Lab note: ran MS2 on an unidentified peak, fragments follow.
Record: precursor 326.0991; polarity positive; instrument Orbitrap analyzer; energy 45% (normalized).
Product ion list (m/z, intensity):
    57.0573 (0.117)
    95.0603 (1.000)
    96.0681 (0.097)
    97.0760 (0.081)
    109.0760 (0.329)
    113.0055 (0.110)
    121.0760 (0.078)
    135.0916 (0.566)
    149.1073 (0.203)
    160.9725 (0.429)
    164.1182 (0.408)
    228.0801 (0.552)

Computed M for [M+H]+: 326.0991 - 1.0073 = 325.0918
How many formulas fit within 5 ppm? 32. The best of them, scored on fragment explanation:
C14H19N3O2S2 -0.1 ppm, 100%
C11H17F2N3O4S +3.2 ppm, 89%
C11H20FN3O3S2 -3.7 ppm, 100%
Candidate C14H19N3O2S2 preferred (-0.1 ppm, RDBE 7); candidates such as C11H20FN3O3S2 achieve the same coverage only with more heteroatom kinds.
Main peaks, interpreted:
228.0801 C9H14N3O2S+, loss of C5H6S
164.1182 C9H14N3+, loss of C5H6O2S2
160.9725 C5H5O2S2+, loss of C9H15N3
135.0916 C8H11N2+, loss of C6H9NO2S2
95.0603 C5H7N2+, loss of C9H13NO2S2
Which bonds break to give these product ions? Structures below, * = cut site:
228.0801 *S(=O)(=O)N1CCCC(c2ccn(C)n2)C1
164.1182 *N1CCCC(c2ccn(C)n2)C1
160.9725 *S(=O)(=O)c1ccc(C)s1
95.0603 *C(*)c1ccn(C)n1
Formula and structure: C14H19N3O2S2; n1c(C2CCCN(S(=O)(=O)c3ccc(C)s3)C2)ccn1C
The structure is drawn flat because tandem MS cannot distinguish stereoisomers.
